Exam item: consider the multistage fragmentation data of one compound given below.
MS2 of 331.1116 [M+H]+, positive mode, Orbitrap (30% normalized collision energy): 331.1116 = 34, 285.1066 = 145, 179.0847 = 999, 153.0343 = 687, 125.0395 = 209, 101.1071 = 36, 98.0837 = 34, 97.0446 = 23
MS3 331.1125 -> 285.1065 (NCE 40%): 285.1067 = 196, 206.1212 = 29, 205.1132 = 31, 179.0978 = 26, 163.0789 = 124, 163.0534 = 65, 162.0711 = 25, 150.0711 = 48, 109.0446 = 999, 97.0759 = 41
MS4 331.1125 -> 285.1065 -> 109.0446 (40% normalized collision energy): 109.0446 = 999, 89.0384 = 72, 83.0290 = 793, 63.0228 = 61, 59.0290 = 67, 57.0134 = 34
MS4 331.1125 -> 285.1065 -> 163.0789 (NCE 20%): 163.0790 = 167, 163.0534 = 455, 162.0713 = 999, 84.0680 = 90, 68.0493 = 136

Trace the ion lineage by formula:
C14H20FN2O4S+ -(CH2O2)-> C13H18FN2O2S+ -(C6H12N2O2S)-> C7H6F+
formula: C14H19FN2O4S
smiles: c1(C(C(=O)O)N2CCCN(S(C)(=O)=O)CC2)ccc(F)cc1
